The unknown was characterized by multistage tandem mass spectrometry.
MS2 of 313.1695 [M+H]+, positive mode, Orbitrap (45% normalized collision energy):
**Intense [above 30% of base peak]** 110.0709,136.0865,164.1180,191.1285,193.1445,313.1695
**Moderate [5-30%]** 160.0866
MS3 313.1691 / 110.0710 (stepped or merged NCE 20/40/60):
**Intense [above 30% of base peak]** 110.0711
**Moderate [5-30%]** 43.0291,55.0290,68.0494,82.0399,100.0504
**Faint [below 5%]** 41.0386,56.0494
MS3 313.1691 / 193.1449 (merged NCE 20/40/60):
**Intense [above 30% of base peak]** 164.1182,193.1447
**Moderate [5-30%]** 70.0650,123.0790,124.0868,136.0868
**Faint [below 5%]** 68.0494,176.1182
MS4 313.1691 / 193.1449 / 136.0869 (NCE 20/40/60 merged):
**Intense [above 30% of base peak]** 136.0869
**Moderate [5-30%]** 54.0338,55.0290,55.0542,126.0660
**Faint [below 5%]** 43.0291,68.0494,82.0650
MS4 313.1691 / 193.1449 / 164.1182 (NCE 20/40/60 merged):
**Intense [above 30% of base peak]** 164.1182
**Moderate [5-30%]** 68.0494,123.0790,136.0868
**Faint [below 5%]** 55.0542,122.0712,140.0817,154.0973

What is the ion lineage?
C14H25N4O2S+, minus C9H17NO2S gives C5H8N3+
C14H25N4O2S+, minus C4H8O2S gives C10H17N4+, minus C3H7N gives C7H10N3+
C14H25N4O2S+, minus C4H8O2S gives C10H17N4+, minus CH3N gives C9H14N3+
FORMULA	C14H24N4O2S
NAME	1-(2-methylpropanesulfonyl)-3-{5H,6H,7H-pyrrolo[2,1-c][1,2,4]triazol-3-yl}piperidine
SMILES	C1CC(c2nnc3n2CCC3)CN(S(=O)(=O)CC(C)C)C1
